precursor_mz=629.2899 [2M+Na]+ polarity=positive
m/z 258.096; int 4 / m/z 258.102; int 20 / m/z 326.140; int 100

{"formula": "C15H18FN5O", "precursor_ion": "C30H36F2N10NaO2+", "instrument": "Bruker timsTOF Pro 2", "collision_energy": "60 eV", "ccs": "248.6"}
